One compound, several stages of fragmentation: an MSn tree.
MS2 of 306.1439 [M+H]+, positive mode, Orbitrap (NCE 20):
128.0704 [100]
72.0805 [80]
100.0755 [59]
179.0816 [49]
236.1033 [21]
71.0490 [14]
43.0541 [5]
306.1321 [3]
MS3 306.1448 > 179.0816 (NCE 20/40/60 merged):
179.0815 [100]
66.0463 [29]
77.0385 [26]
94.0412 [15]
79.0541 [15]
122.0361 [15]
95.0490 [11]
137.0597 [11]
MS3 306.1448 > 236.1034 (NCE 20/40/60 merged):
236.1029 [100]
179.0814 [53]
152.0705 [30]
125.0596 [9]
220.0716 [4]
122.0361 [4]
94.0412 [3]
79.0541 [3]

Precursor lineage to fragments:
C15H20N3O4+ -(C6H9NO2)-> C9H11N2O2+
C15H20N3O4+ -(C4H6O)-> C11H14N3O3+
Which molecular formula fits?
C15H19N3O4
Predicted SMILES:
COc1ccc(-c2noc(CNC(=O)C(C)C)n2)cc1OC
